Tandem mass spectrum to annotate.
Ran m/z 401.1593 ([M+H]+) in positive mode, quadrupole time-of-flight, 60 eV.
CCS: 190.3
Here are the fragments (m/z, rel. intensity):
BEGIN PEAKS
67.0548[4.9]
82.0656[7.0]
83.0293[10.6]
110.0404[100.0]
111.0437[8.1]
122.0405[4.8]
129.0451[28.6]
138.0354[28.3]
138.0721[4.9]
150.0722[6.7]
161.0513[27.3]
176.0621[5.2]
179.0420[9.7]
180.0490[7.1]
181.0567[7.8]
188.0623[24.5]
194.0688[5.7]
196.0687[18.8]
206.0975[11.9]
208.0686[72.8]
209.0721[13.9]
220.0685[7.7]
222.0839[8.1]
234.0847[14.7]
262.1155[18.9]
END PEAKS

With [M+H]+ as the ion type, we get M = 401.1593 - 1.0073 = 400.1520.
Formula: C21H19F3N4O, +2.3 ppm, RDBE 13 (one of 136 candidates at 10 ppm).
Sub-formulas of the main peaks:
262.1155 C14H14F2N3+, loss of C7H6FNO
208.0686 C10H8F2N3+, loss of C11H12FNO
188.0623 C10H7FN3+, loss of C11H13F2NO
161.0513 C9H6FN2+, loss of C12H14F2N2O
138.0354 C7H5FNO+, loss of C14H15F2N3
129.0451 C8H5N2+, loss of C13H15F3N2O
110.0404 C6H5FN+, loss of C15H15F2N3O
Putative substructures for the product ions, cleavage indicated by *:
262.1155 *C1CCN(c2nc(C(F)F)nc3ccccc23)CC1
138.0354 *C(=O)Nc1ccc(F)cc1
129.0451 *c1nc(*)c2ccccc2n1
110.0404 *Nc1ccc(F)cc1
Taken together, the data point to c1cc(F)ccc1NC(=O)C1CCN(c2nc(C(F)F)nc3ccccc23)CC1 (C21H19F3N4O).
